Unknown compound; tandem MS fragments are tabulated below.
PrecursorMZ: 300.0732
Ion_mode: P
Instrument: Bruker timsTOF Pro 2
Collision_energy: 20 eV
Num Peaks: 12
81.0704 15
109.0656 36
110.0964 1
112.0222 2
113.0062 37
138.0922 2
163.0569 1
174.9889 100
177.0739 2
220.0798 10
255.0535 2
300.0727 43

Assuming [M+H]+, what neutral mass results? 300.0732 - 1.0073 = 299.0659 Da.
Elemental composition C13H17NO3S2 (+3.1 ppm, RDBE 6), picked from 43 formulas within 10 ppm.
Product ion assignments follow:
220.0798 C12H14NOS+, loss of CH4O2S
174.9889 C6H7O2S2+, loss of C7H11NO
109.0656 C7H9O+, loss of C6H9NO2S2
81.0704 C6H9+, loss of C7H9NO3S2
Rough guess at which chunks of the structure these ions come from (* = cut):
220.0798 *c1ccc(CNC(=O)C2CC2C2CC2)s1
174.9889 *Cc1ccc(S(C)(=O)=O)s1
109.0656 *C(=O)C1CC1C1CC1
81.0704 *C1CC1C1CC1
Answer: (1R,2S)-N-[(5-methanesulfonylthiophen-2-yl)methyl]-[1,1'-bi(cyclopropane)]-2-carboxamide; C13H17NO3S2; CS(=O)(=O)c1ccc(CNC(=O)C2CC2C2CC2)s1
